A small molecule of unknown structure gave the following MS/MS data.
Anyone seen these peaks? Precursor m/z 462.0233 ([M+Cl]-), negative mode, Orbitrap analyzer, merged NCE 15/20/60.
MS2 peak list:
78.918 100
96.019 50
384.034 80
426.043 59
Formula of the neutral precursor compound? C20H18BrN3O3. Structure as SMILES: O=C(NC(Cc1ccccc1)C(=O)Nc1cc(C)on1)c1cccc(Br)c1.
